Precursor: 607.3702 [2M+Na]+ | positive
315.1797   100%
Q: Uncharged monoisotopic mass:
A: 292.1899
Q: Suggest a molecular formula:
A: C15H24N4O2
Q: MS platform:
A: Bruker timsTOF Pro 2
Q: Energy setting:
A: 20 eV
Q: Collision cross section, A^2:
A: 231.8
